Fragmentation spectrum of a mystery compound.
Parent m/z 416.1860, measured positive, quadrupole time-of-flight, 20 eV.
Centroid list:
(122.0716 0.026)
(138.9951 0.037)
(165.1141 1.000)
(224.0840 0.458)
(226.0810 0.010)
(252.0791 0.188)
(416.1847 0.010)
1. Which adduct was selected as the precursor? [M+H]+
2. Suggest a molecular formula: C21H26ClN5O2
3. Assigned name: 4-chloro-N-{3-methyl-1-oxo-1-[4-(pyrazin-2-yl)piperazin-1-yl]pentan-2-yl}benzamide
4. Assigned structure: CCC(C)C(NC(=O)c1ccc(Cl)cc1)C(=O)N1CCN(c2cnccn2)CC1
